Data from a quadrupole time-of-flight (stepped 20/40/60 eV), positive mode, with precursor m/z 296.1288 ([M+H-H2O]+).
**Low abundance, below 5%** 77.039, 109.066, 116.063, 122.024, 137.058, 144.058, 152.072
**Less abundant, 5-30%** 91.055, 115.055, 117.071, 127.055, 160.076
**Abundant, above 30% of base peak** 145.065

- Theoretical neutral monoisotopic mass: 313.1314
- Formula: C18H19NO4
- Which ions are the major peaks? 145.065 C10H9O+; 115.055 C9H7+; 91.055 C7H7+
- Structure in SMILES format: Cc1c(CNC(=O)C2CC3(C2)CC3C(=O)O)oc2ccccc12
